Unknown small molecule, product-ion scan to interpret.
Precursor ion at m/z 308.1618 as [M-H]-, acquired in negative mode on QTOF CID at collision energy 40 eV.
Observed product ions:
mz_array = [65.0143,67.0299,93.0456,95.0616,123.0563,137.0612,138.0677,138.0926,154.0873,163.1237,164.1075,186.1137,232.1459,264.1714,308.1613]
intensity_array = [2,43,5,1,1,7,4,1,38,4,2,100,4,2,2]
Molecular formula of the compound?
C15H23N3O4
Resolved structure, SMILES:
n1(C(C)C(=O)NC(C(=O)O)C2CCCC(OC)C2)cccn1
